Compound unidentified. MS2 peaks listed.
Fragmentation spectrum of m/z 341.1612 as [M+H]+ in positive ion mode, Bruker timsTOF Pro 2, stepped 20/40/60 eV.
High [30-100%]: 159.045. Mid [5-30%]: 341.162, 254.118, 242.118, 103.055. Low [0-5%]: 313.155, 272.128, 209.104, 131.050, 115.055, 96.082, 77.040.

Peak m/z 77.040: C6H5+. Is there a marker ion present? 77.040 = phenyl. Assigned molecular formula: C18H20N4O3. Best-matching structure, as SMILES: Cc1c(C(=O)N2CCCC(O)(Cn3ccnn3)C2)oc2ccccc12.
